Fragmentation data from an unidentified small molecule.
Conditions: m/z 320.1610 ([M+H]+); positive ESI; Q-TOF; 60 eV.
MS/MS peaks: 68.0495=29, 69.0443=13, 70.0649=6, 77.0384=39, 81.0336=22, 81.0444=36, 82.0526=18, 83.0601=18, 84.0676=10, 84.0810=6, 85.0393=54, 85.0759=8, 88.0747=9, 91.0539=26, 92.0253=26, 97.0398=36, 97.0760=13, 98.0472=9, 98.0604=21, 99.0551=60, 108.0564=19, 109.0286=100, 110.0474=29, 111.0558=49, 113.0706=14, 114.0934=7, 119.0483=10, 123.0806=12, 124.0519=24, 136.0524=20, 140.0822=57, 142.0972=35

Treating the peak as [M+H]+ leaves a neutral of 320.1610 - 1.0073 = 319.1537 Da.
Candidate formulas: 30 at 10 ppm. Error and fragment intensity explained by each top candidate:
C9H21N9O2S -0.5 ppm, 99%
C16H21N3O4 +1.6 ppm, 99%
C10H22N7O3P +4.9 ppm, 99%
C9H18FN9O3 +6.5 ppm, 99%
C14H20F3N3O2 +9.3 ppm, 99%
Equal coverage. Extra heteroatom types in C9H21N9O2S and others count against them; C16H21N3O4 stands (+1.6 ppm, RDBE 8).
Fragment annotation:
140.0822 C6H10N3O+, loss of C10H12O3
111.0558 C5H7N2O+, loss of C11H15NO3
109.0286 C6H5O2+, loss of C10H17N3O2
99.0551 C4H7N2O+, loss of C12H15NO3
97.0398 C4H5N2O+, loss of C12H17NO3
85.0393 C3H5N2O+, loss of C13H17NO3
77.0384 C6H5+, loss of C10H17N3O4; phenyl
Cleaved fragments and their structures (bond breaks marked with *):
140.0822 *N1CCN2C(=O)NCC2C1
109.0286 *Oc1ccc(O*)cc1
85.0393 *C1CNC(=O)N1*
77.0384 *c1ccc(*)cc1
Identified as C1NC(=O)N2CCN(C(=O)C(C)Oc3ccc(OC)cc3)CC12 (molecular formula C16H21N3O4).
